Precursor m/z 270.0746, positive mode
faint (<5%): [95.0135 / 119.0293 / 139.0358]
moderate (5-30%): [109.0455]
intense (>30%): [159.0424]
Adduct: [M+H]+
Candidate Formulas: C8H16NO7P (+3.3 ppm), C13H10F3NO2 (+3.6 ppm), C10H17ClFNO2S (+7.7 ppm); 32 CHNOPSFCl formulas within 10 ppm
Formula: C13H10F3NO2
Groups: amide, benzene ring, furan, trifluoromethyl
Smiles: c1cc(CNC(=O)c2ccco2)ccc1C(F)(F)F
Name: N-{[4-(trifluoromethyl)phenyl]methyl}furan-2-carboxamide
Instrument: Bruker timsTOF Pro 2
Collision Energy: 40 eV
Ccs: 158.7
